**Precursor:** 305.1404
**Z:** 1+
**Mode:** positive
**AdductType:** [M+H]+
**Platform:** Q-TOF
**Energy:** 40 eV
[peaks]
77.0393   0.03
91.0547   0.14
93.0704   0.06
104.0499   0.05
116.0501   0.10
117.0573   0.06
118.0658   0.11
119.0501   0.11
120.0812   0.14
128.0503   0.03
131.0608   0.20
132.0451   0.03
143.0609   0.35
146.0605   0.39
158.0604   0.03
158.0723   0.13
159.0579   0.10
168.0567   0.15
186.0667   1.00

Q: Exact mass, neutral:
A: 304.1324
Q: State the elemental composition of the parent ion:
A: C18H17N4O+
Q: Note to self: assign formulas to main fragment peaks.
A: 186.0667 C10H8N3O+; 168.0567 C10H6N3+; 146.0605 C9H8NO+; 143.0609 C9H7N2+; 131.0608 C8H7N2+
Q: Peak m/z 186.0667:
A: C10H8N3O+
Q: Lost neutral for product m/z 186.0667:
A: C8H9N
Q: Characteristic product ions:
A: 91.0547 = benzyl/tropylium
Q: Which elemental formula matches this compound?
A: C18H16N4O
Q: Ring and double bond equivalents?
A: 13
Q: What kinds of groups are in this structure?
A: urea, benzene ring, pyrazole
Q: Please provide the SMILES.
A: O=C(Nc1cnn(-c2ccccc2)c1)N1Cc2ccccc2C1
